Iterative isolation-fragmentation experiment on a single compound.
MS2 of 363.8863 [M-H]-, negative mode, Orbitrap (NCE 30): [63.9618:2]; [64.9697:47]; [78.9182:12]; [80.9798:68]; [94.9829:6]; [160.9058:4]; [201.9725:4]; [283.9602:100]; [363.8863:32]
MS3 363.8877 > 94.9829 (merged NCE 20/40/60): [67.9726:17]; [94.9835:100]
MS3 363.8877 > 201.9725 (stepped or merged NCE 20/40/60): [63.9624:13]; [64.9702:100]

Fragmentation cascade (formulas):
C11H8BrClNO2S2- -(C4H3BrS)-> C7H5ClNO2S-
Q: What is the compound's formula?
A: C11H9BrClNO2S2
Q: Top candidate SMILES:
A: O=S(=O)(NCc1ccc(Cl)cc1)c1ccc(Br)s1
